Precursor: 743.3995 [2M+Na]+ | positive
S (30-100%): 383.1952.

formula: C20H28N2O4
instrument: Bruker timsTOF Pro 2
collision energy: 60 eV
ccs: 269.1
